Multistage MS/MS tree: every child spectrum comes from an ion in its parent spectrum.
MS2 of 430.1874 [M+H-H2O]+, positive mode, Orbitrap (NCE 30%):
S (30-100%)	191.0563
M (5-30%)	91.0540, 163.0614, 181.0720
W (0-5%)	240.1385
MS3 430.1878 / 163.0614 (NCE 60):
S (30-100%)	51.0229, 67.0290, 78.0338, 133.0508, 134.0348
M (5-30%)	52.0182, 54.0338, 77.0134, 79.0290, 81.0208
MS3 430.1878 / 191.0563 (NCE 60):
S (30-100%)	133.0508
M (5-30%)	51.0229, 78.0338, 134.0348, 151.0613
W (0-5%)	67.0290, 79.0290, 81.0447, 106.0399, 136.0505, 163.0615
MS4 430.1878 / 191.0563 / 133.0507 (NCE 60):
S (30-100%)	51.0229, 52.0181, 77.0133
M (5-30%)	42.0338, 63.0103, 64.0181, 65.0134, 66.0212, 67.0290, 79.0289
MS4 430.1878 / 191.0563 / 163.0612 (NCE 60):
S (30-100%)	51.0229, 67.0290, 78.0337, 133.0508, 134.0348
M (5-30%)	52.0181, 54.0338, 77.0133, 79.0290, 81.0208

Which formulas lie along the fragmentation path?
C24H24N5O3+, minus C17H17NO2 gives C7H7N4O+
C24H24N5O3+, minus C16H17NO gives C8H7N4O2+, minus C2H2O2 gives C6H5N4+
C24H24N5O3+, minus C16H17NO gives C8H7N4O2+, minus CO gives C7H7N4O+
1. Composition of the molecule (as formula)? C24H25N5O4
2. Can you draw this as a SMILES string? COc1cccc(C(O)CN(Cc2ccccc2)C(=O)Cn2cnc3c(cnn3C)c2=O)c1
